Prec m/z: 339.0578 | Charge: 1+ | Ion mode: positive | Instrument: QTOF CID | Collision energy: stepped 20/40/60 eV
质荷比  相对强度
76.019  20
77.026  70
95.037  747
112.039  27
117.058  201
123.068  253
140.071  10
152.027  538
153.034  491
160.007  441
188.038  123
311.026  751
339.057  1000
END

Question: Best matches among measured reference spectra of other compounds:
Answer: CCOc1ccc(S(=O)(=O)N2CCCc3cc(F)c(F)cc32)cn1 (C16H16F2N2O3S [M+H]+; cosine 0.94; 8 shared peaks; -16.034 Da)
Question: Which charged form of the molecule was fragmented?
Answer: [M+H]+
Question: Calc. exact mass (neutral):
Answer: 338.0492
Question: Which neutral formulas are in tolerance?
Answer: C12H16ClFN2O4S (+0.6 ppm), C13H9ClF2N6O (+3.2 ppm), C15H15ClN2O3S (+3.9 ppm); 126 CHNOPSFCl formulas within 10 ppm
Question: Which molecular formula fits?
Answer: C15H15ClN2O3S
Question: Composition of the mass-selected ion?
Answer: C15H16ClN2O3S+
Question: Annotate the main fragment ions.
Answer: 311.026 C13H12ClN2O3S+, 188.038 C7H10NO3S+, 160.007 C5H6NO3S+, 152.027 C8H7ClN+, 117.058 C8H7N+, 77.026 C5H3N+
Question: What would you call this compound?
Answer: 6-chloro-1-[(6-ethoxypyridin-3-yl)sulfonyl]-2,3-dihydro-1H-indole
Question: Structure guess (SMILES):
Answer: CCOc1ccc(S(=O)(=O)N2CCc3ccc(Cl)cc32)cn1
